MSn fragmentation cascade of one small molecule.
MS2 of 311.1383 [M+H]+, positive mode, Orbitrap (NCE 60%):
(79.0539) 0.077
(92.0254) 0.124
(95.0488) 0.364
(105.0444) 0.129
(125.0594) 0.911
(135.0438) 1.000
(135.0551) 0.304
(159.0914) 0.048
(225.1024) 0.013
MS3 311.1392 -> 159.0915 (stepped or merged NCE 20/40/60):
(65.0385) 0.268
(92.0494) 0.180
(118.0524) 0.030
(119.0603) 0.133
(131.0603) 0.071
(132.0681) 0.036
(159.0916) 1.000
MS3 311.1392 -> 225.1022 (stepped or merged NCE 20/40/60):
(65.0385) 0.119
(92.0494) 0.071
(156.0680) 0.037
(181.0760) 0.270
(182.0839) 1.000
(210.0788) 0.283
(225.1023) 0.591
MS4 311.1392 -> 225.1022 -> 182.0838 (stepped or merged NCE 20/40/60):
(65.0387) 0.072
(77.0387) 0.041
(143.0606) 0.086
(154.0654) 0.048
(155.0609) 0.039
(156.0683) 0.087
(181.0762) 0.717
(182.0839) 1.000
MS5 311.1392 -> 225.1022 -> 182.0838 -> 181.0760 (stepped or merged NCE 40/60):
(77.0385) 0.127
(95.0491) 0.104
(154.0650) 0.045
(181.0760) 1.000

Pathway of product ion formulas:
C18H19N2O3+ -(C8H8O3)-> C10H11N2+
C18H19N2O3+ -(C4H6O2)-> C14H13N2O+ -(C2H3O)-> C12H10N2+ -(H)-> C12H9N2+
Which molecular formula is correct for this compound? C18H18N2O3. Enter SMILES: COc1cccc(C(=O)N2CC(C)C(=O)Nc3ccccc32)c1.
